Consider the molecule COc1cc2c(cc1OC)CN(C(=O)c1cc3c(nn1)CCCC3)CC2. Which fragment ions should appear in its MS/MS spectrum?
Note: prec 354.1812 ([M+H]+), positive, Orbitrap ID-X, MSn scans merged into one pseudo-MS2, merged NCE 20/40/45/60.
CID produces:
strong (>30%): 121.065 [C8H9O+] 135.091 [C8H11N2+] 165.091 [C10H13O2+] 176.071 [C10H10NO2+] 177.091 [C11H13O2+] 192.102 [C11H14NO2+] 354.181 [C20H24N3O3+]
medium (5-30%): 91.054 [C7H7+] 107.049 [C7H7O+] 146.072 [C10H10O+] 148.076 [C9H10NO+] 177.078 [C10H11NO2+]
